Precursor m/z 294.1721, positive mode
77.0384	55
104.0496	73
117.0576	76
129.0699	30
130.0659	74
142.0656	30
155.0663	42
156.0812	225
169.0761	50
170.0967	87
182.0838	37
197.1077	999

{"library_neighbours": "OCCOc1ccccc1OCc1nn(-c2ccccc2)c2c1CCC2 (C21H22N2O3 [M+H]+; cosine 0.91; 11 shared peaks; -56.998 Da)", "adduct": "[M+H]+", "candidate_formulas": "C17H19N5 (+2.7 ppm), C9H20F5N5 (+3.2 ppm), C13H24FNO5 (+3.3 ppm), C13H25ClFN3O (-7.5 ppm); 15 CHNOPSFCl formulas within 10 ppm", "formula": "C17H19N5", "fragments": "197.1077 C13H13N2+, 104.0496 C7H6N+, 77.0384 C6H5+", "smiles": "Cc1nc(C)n(Cc2nn(-c3ccccc3)c3c2CCC3)n1", "instrument": "Bruker timsTOF Pro 2", "collision_energy": "40 eV", "ccs": "175.4"}
